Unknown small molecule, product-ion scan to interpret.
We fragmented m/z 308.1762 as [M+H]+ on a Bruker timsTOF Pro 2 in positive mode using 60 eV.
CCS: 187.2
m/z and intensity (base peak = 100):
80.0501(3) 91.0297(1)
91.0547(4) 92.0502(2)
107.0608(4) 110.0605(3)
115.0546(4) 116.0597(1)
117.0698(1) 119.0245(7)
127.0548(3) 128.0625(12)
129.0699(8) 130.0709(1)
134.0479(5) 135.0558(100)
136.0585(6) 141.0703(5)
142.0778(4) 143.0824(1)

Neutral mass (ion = [M+H]+): 308.1762 - 1.0073 = 307.1689 Da.
With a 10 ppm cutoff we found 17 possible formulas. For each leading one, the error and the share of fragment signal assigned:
C19H21N3O +1.5 ppm, 93%
C16H22FN3O2 -2.2 ppm, 93%
C9H19F2N9O +2.8 ppm, 30%
C12H18FN9 +6.5 ppm, 28%
C16H25N3OS -9.5 ppm, 93%
Candidate C19H21N3O preferred (+1.5 ppm, RDBE 11); candidates such as C16H22FN3O2 achieve the same coverage only with more heteroatom kinds.
Can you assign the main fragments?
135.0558 C7H7N2O+, loss of C12H15N
134.0479 C7H6N2O+, loss of C12H16N
129.0699 C10H9+, loss of C9H13N3O
128.0625 C10H8+, loss of C9H14N3O
119.0245 C6H3N2O+, loss of C13H19N
Fragment-to-structure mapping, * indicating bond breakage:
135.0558 *C(=O)Nc1ccnc(C)c1
134.0479 *C(=O)Nc1ccnc(C)c1
119.0245 *C(=O)Nc1ccnc(*)c1
All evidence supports C19H21N3O with the connectivity Cc1cc(NC(=O)N2CCC(=Cc3ccccc3)CC2)ccn1.
